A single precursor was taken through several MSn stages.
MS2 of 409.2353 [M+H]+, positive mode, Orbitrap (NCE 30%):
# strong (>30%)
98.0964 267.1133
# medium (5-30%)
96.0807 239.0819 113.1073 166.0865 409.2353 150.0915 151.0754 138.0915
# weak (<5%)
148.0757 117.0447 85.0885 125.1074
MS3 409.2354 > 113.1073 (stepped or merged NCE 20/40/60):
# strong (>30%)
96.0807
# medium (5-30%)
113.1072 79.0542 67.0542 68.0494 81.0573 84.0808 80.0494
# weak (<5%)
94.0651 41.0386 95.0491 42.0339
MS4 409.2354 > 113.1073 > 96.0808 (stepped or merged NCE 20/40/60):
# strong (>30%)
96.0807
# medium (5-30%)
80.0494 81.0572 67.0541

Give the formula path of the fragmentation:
C22H29N6O2+ -(C16H16N4O2)-> C6H13N2+ -(H3N)-> C6H10N+
Q: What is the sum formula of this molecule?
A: C22H28N6O2
Q: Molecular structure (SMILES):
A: CCOc1cc(CNCC2CCNCC2)ccc1Oc1nnnn1-c1ccccc1
Q: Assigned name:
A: N-{3-ethoxy-4-[(1-phenyl-1H-tetraazol-5-yl)oxy]benzyl}-N-(4-piperidinylmethyl)amine
